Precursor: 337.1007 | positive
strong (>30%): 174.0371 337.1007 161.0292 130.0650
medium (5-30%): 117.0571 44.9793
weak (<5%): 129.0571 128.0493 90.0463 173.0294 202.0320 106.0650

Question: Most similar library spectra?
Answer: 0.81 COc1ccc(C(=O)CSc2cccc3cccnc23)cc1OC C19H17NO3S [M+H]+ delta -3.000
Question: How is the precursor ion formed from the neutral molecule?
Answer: [M+H]+
Question: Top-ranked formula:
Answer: C19H16N2O2S
Question: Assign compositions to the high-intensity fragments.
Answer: 174.0371 C10H8NS+, 161.0292 C9H7NS+, 130.0650 C9H8N+
Question: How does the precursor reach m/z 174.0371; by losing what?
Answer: C9H9NO2
Question: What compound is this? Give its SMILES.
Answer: CC(=O)Nc1ccc(C(=O)CSc2cccc3cccnc23)cc1
Question: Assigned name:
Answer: N-{4-[2-(8-quinolinylsulfanyl)acetyl]phenyl}acetamide
Question: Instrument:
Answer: Orbitrap ID-X, MSn scans merged into one pseudo-MS2
Question: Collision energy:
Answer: merged NCE 20/40/45/60
